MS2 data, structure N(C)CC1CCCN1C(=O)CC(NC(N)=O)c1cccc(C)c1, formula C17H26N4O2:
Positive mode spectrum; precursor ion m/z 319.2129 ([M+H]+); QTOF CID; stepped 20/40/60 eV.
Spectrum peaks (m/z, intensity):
major (>30%):
120.0819 [C8H10N+] / 145.0658 [C10H9O+] / 228.1393 [C15H18NO+] / 259.1811 [C16H23N2O+] / 276.2077 [C16H26N3O+] / 302.1868 [C17H24N3O2+] / 319.2133 [C17H27N4O2+]
moderate (5-30%):
84.0821 [C5H10N+] / 91.0554 [C7H7+] / 113.1084 [C6H13N2+] / 115.0552 [C9H7+] / 117.0709 [C9H9+] / 126.0923 [C7H12NO+] / 141.1033 [C7H13N2O+] / 146.0627 [C9H8NO+] / 157.1343 [C8H17N2O+]
